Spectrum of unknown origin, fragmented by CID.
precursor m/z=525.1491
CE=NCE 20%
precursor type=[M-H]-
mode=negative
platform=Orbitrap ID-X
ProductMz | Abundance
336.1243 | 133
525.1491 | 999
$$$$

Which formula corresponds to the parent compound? C31H22N6OS
Inferred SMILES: Cc1nc2ccc(-c3c(Nc4ccccn4)[nH]c4c(-c5ccccc5)c(-c5ccccc5)nn4c3=O)cc2s1
Proper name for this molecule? MAT2A inhibitor
